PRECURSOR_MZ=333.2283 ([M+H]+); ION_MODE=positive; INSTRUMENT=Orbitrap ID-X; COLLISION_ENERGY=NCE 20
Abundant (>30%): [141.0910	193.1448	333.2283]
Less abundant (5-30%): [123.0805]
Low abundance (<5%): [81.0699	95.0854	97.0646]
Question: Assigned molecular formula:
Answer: C18H28N4O2
Question: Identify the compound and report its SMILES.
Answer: O=C(CCC1CCCCO1)N1CCN(c2cc(C3CC3)[nH]n2)CC1
